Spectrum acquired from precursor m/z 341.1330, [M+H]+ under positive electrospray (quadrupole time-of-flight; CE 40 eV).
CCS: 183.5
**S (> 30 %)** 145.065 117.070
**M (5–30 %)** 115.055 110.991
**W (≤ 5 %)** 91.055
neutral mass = 340.1245
precursor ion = C19H21N2O2S+
fragments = 145.065 C10H9O+, 117.070 C9H9+, 115.055 C9H7+
formula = C19H20N2O2S
smiles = N1(C(=O)c2cccs2)CCN(C(=O)c2cccc3c2CCC3)CC1
